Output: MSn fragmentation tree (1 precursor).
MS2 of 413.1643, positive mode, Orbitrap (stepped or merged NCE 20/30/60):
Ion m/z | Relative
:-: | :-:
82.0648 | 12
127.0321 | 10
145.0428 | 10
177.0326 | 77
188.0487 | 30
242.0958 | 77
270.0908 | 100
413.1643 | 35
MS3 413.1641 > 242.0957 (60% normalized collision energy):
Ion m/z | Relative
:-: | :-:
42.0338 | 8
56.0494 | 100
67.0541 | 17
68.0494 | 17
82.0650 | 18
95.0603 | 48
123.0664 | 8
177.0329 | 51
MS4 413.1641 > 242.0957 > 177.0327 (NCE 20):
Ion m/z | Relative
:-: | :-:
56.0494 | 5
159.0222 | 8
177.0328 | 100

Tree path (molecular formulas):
C21H25N4O3S+ -(C11H9NO)-> C10H16N3O2S+
Q: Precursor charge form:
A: [M+H]+
Q: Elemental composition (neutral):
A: C21H24N4O3S
Q: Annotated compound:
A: 1-[(1-ETHYL-1H-IMIDAZOL-4-YL)SULFONYL]-N-(NAPHTHALEN-1-YL)PIPERIDINE-4-CARBOXAMIDE
Q: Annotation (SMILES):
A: CCn1cnc(S(=O)(=O)N2CCC(C(=O)Nc3cccc4ccccc34)CC2)c1
